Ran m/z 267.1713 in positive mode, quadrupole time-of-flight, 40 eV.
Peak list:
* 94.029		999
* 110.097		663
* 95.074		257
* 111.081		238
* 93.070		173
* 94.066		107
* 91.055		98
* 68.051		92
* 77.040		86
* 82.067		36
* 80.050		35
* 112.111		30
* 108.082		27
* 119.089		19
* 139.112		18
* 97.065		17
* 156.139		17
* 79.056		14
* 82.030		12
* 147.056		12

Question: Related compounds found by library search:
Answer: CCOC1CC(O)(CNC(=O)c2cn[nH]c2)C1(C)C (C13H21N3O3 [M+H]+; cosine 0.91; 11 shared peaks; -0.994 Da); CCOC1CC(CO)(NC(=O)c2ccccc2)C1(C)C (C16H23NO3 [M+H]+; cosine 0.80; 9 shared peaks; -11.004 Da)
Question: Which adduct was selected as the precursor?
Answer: [M+H]+
Question: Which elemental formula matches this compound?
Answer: C14H22N2O3
Question: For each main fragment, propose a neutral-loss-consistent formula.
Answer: 110.097 C7H12N+, 95.074 C6H9N+, 94.029 C5H4NO+
Question: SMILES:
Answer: c1c[nH]c(C(=O)NCC2(O)CC(OCC)C2(C)C)c1
Question: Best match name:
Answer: N-[(3-ethoxy-1-hydroxy-2,2-dimethylcyclobutyl)methyl]-1H-pyrrole-2-carboxamide
